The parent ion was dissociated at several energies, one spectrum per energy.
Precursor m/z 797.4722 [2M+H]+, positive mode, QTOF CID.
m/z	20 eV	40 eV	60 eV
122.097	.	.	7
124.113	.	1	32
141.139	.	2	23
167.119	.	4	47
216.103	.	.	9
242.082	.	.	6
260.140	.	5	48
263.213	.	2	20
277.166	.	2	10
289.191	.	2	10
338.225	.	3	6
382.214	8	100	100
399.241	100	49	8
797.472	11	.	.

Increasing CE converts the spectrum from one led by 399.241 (C22H31N4O3+) to one led by 382.214 (C22H28N3O3+).
formula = C22H30N4O3
smiles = NC(=O)c1c[nH]c(C(=O)N2CCC(C3(NC(=O)CC4CC4C4CC4)CC3)CC2)c1
